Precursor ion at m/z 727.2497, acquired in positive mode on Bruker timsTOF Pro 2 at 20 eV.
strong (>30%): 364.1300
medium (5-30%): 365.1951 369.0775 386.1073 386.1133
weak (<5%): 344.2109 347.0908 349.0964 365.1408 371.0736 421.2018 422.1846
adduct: [2M+H]+
neutral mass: 363.1219
formula: C20H17N3O4
fragments: 364.1300 C20H18N3O4+
smiles: c12cccc(NC(=O)C3CC(=O)N(c4ccc5c(c4)OCO5)C3)c1cc[nH]2
